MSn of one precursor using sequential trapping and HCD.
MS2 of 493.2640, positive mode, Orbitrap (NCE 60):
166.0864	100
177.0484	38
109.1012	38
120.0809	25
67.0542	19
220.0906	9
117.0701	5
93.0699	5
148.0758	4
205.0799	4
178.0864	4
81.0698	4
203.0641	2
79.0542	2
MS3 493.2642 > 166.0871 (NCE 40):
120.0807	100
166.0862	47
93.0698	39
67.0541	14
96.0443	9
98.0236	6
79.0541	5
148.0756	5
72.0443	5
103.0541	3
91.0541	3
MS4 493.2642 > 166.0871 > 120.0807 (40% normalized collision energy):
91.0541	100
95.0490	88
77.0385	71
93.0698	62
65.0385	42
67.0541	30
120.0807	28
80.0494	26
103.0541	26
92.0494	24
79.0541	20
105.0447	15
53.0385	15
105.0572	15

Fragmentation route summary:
C28H37N4O2S+ -(C19H25N3S)-> C9H12NO2+ -(CH2O2)-> C8H10N+
ADDUCT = [M+H]+
FORMULA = C28H36N4O2S
CLASS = Organoheterocyclic compounds > Diazinanes > Piperazines
NAME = Lurasidone
SMILES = O=C1C2C3CCC(C3)C2C(=O)N1CC1CCCCC1CN1CCN(c2nsc3ccccc23)CC1
